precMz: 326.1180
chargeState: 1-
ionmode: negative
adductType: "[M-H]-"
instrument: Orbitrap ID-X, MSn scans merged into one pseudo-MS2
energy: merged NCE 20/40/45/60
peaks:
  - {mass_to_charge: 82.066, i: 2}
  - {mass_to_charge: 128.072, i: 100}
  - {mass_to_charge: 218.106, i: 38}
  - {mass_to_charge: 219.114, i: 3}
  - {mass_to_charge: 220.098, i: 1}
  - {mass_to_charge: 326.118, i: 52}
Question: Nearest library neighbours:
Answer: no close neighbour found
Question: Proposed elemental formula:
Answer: C14H21N3O4S
Question: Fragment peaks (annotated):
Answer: 219.114 C12H15N2O2-; 218.106 C12H14N2O2-; 128.072 C6H10NO2-
Question: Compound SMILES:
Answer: CN(C)S(=O)(=O)Nc1cccc(OC(=O)N2CCCCC2)c1
Question: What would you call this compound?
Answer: 3-((Dimethylsulfamoyl)amino)phenyl piperidine-1-carboxylate
